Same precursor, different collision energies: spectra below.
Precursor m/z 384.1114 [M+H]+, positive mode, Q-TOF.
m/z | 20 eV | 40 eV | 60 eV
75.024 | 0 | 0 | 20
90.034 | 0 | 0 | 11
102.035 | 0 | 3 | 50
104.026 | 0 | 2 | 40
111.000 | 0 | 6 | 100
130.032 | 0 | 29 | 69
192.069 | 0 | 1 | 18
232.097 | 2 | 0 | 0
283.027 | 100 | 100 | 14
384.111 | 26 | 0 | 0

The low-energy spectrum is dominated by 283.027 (C15H8ClN2O2+), the high-energy spectrum by 111.000 (C6H4Cl+).
Fragments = 283.027 C15H8ClN2O2+, 192.069 C13H8N2+, 111.000 C6H4Cl+, 102.035 C7H4N+, 90.034 C6H4N+, 75.024 C6H3+
Formula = C20H18ClN3O3
Smiles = O=C(c1ccccc1-c1nc(-c2cccc(Cl)c2)no1)N1CCCC(O)C1
Name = 1-{2-[3-(3-chlorophenyl)-1,2,4-oxadiazol-5-yl]benzoyl}piperidin-3-ol
